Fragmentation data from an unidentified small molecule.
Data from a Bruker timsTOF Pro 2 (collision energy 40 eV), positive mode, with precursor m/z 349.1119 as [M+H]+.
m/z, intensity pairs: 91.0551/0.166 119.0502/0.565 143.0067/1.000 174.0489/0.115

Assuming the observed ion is [M+H]+, M is 349.1119 - 1.0073 = 348.1046 Da.
95 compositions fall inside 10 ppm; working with C18H18ClFN2O2 (+1.6 ppm; RDBE 10).
Top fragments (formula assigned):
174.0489 C8H10ClFN+, loss of C10H9NO2
143.0067 C7H5ClF+, loss of C11H14N2O2
Which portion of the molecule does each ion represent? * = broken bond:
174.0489 *N(C)Cc1c(F)cccc1Cl
143.0067 *Cc1c(F)cccc1Cl
Best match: Cc1cccc(C(=O)NCC(=O)N(C)Cc2c(F)cccc2Cl)c1 [C18H18ClFN2O2]
